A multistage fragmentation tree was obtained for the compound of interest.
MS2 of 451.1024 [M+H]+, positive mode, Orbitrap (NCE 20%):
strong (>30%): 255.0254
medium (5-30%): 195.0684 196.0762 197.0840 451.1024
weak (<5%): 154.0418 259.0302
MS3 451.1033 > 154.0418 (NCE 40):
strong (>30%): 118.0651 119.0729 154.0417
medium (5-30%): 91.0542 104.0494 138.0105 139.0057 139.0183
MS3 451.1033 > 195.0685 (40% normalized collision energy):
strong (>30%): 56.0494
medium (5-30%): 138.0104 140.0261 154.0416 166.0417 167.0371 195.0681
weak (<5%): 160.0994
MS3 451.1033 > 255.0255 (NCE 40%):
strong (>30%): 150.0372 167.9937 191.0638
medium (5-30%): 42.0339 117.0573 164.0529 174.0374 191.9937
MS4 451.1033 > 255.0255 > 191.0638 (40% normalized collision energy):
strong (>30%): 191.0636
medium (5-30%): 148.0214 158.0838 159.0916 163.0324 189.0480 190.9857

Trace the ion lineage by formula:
C20H24ClN4O2S2+ -(C12H15N3O2S2)-> C8H9ClN+
C20H24ClN4O2S2+ -(C10H12N2O2S2)-> C10H12ClN2+
C20H24ClN4O2S2+ -(C10H13ClN2)-> C10H11N2O2S2+ -(O2S)-> C10H11N2S+
- Anyone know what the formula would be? C20H23ClN4O2S2
- Which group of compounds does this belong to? Piperazines
- Name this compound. 1-(3-CHLOROPHENYL)-4-{[2,5-DIMETHYL-4-(3-METHYL-1H-PYRAZOL-5-YL)THIOPHEN-3-YL]SULFONYL}PIPERAZINE
- Structure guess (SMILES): Cc1cc(-c2c(C)sc(C)c2S(=O)(=O)N2CCN(c3cccc(Cl)c3)CC2)n[nH]1
